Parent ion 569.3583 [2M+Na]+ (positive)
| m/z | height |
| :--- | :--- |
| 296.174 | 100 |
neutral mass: 273.1841
formula: C16H23N3O
precursor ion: C32H46N6NaO2+
instrument: Bruker timsTOF Pro 2
collision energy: 40 eV
ccs: 247.8
